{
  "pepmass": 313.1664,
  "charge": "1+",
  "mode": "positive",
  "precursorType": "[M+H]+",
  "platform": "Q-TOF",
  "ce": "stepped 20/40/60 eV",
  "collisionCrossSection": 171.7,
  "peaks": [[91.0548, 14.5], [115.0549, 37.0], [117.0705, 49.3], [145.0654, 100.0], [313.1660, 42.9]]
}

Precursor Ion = C17H21N4O2+
Fragments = 145.0654 C10H9O+; 117.0705 C9H9+; 115.0549 C9H7+; 91.0548 C7H7+
Diagnostic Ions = 91.0548 = benzyl/tropylium
Formula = C17H20N4O2
Rdbe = 10
Smiles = Cn1cnnc1C1CN(C(=O)c2cccc3c2CCC3)CCO1
Name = 4-(2,3-dihydro-1H-indene-4-carbonyl)-2-(4-methyl-4H-1,2,4-triazol-3-yl)morpholine
